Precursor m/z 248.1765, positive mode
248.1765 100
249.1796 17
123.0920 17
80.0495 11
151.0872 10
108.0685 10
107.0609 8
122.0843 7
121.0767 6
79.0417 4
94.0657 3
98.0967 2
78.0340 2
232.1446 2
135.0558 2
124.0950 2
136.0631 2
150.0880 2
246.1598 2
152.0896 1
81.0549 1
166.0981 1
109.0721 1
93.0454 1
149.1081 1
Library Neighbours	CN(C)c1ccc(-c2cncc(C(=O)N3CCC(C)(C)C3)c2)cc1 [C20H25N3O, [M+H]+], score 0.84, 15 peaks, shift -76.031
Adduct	[M+H]+
Candidate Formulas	C11H22FN3O2 (-1.5 ppm), C14H21N3O (+3.1 ppm), C12H26NO2P (-3.6 ppm), C13H26ClNO (-4.3 ppm); 5 CHNOPSFCl formulas within 10 ppm
Formula	C14H21N3O
Fragments	151.0872 C8H11N2O+, 123.0920 C7H11N2+, 122.0843 C7H10N2+, 121.0767 C7H9N2+, 108.0685 C6H8N2+, 107.0609 C6H7N2+, 80.0495 C5H6N+, 79.0417 C5H5N+
Smiles	CN(C)c1cc(C(=O)N2CCCCCC2)ccn1
Instrument	Bruker timsTOF Pro 2
Collision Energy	stepped 20/40/60 eV
Ccs	163.7
